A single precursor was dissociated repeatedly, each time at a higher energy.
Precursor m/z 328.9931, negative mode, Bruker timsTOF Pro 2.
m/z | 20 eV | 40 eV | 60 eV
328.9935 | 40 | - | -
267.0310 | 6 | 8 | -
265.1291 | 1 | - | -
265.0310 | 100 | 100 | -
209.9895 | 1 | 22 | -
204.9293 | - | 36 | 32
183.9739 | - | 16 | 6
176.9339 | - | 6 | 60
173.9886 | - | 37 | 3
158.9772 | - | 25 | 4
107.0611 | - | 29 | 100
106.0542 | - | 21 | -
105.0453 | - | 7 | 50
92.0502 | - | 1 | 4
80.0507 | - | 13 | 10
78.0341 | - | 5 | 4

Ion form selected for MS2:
[M-H]-
What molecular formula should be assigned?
C13H12Cl2N2O2S
Molecular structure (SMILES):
Cc1cc(Cl)c(Cl)cc1S(=O)(=O)Nc1ncccc1C
